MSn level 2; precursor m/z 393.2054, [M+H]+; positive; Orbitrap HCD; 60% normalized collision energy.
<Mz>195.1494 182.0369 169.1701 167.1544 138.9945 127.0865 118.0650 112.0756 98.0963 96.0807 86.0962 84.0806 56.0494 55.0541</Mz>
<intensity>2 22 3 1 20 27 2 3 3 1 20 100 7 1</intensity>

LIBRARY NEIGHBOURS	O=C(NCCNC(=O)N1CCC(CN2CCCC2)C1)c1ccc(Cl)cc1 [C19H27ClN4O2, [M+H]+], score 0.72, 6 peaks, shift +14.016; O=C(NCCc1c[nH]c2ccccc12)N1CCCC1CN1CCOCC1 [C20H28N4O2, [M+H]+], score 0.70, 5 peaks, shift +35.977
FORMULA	C20H29ClN4O2
RDBE	8
SMILES	C(=O)(NCCNC(=O)N1CCCC1CN1CCCCC1)c1ccccc1Cl
